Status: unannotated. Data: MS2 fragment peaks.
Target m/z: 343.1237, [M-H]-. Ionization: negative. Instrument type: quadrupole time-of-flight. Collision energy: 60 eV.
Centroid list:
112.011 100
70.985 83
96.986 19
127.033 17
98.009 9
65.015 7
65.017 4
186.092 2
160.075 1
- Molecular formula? C17H20N4O2S
- Proposed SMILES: N(Cc1ccc(N2CCCC2=O)cc1)C(=O)c1c(C)nsc1NC
- Substance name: 3-methyl-5-(methylamino)-N-{[4-(2-oxopyrrolidin-1-yl)phenyl]methyl}-1,2-thiazole-4-carboxamide
